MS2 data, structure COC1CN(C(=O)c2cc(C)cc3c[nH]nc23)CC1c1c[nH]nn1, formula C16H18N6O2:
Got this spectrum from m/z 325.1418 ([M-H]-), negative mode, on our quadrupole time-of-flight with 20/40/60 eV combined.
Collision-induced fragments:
**HIGH (above 30% of base peak)** 293.1157 [C15H13N6O-]; 325.1415 [C16H17N6O2-]
**MID (5-30%)** 130.0534 [C8H6N2-]; 131.0611 [C8H7N2-]; 156.0560 [C9H6N3-]; 174.0673 [C9H8N3O-]; 247.0984; 265.1091
